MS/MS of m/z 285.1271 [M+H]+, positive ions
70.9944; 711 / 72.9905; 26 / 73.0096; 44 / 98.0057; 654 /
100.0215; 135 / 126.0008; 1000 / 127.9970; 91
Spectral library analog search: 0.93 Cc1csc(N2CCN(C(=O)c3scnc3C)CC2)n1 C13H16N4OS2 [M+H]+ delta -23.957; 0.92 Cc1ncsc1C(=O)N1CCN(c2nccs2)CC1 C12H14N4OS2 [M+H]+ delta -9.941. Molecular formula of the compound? C13H20N2O3S. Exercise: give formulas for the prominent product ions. 126.0008 C5H4NOS+; 100.0215 C4H6NS+; 98.0057 C4H4NS+. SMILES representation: CCOC(=O)C(C)(NC(=O)c1scnc1C)C(C)C. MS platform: Bruker timsTOF Pro 2. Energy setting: 60 eV. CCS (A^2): 170.4.
